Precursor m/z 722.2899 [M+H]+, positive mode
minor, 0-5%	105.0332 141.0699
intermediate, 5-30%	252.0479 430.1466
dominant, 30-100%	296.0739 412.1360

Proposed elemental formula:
C41H43N3O7S
Deduced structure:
c1ccc(-c2oc(SCC3CC(c4ccc(CO)cc4)OC(c4ccc(NC(=O)CCCCCCC(=O)NO)cc4)O3)nc2-c2ccccc2)cc1
Structure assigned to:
Tubacin
MS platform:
Orbitrap ID-X
Energy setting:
NCE 20%
